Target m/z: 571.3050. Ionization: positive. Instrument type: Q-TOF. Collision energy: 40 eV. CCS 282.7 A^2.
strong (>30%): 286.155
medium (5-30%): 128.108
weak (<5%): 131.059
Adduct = [2M+H]+
Formula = C16H19N3O2
Precursor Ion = C32H39N6O4+
Smiles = O=C(Cc1ccc2cn[nH]c2c1)N1CCC2(CCOC2)C1
